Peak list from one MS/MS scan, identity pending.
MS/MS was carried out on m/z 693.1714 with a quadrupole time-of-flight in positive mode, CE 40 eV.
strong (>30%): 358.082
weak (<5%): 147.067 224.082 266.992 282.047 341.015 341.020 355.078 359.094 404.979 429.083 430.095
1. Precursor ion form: [2M+Na]+
2. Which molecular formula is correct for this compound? C15H14FN3O5
3. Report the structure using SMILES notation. O=C(c1c(F)ccc2c1OCO2)N1CCOC(c2nnc(C)o2)C1
